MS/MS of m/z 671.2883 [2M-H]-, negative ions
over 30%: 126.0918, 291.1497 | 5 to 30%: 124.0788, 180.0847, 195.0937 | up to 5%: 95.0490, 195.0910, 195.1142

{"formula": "C17H21FN2O4", "fragments": "195.0937 C10H12FN2O-, 126.0918 C7H12NO-", "rdbe": "8", "smiles": "CC(NC(=O)CN1CCCCCC1=O)(C(=O)O)c1ccc(F)cc1", "instrument": "Bruker timsTOF Pro 2", "collision_energy": "60 eV", "ccs": "248.4"}
